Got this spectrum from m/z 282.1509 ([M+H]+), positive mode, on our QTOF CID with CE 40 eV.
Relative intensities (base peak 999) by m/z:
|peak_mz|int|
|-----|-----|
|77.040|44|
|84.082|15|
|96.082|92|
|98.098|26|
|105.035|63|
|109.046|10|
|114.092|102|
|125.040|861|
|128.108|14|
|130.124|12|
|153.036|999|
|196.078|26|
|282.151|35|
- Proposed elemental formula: C15H20FNO3
- Fragmentation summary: 153.036 C8H6FO2+, 125.040 C7H6FO+, 114.092 C6H12NO+, 96.082 C6H10N+
- What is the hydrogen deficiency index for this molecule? 6
- Substructure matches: carboxylic acid, methoxy, tertiary amine, benzene ring, piperidine, aryl fluoride
- Assigned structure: COCC1CCCN(Cc2ccc(C(=O)O)c(F)c2)C1
